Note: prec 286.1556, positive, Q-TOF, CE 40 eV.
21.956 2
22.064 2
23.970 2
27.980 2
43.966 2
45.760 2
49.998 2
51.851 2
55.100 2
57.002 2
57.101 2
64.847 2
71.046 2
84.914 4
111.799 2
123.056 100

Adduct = [M+H]+
Neutral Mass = 285.1477
Formula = C16H19N3O2
Fragments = 123.056 C6H7N2O+
Groups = amide; benzene ring
Smiles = Cc1ccc(=O)n(CC(=O)Nc2ccc(C(C)C)cc2)n1
